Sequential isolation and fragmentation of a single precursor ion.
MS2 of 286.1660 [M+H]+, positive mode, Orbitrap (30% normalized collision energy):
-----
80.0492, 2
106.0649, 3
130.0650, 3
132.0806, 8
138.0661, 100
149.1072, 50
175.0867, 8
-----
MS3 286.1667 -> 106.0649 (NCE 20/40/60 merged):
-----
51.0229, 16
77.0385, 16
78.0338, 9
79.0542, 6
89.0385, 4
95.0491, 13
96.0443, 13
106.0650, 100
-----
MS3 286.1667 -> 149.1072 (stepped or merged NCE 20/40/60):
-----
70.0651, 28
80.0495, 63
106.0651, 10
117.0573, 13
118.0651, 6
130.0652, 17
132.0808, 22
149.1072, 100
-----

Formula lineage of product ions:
C15H20N5O+ -(C8H12N4O)-> C7H8N+
C15H20N5O+ -(C6H7N3O)-> C9H13N2+
{"formula": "C15H19N5O", "smiles": "C1(c2cccnc2)CCCN1C(=O)Nc1cc(C)nn1C"}
